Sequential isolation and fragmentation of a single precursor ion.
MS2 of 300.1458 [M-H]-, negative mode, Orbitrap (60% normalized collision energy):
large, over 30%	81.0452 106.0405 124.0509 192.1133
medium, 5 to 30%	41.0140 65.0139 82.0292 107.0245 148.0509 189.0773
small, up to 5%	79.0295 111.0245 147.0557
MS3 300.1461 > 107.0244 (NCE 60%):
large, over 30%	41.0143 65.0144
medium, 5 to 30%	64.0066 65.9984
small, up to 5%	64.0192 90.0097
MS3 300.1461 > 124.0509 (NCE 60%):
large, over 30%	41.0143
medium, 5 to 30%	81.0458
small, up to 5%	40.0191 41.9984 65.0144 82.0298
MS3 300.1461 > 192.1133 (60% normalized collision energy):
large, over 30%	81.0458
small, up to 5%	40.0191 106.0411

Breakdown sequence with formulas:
C15H18N5O2- -(C10H15N3O)-> C5H3N2O-
C15H18N5O2- -(C10H12N2O)-> C5H6N3O-
C15H18N5O2- -(C5H4N2O)-> C10H14N3O-
FORMULA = C15H19N5O2
SMILES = Cc1cc(=O)nc(-n2ncc(C(=O)NC3CCCC3)c2C)[nH]1
